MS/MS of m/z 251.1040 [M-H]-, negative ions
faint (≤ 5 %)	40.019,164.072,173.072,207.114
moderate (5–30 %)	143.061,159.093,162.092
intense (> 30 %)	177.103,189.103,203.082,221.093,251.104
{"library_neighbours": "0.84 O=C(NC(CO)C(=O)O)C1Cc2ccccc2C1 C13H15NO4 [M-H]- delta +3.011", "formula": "C12H16N2O4", "groups": "carboxylic acid; amide; alcohol; aniline nitrogen; benzene ring", "smiles": "CN(C)c1cccc(C(=O)NC(CO)C(=O)O)c1", "instrument": "Orbitrap ID-X, MSn scans merged into one pseudo-MS2", "collision_energy": "merged NCE 20/30/40/60"}
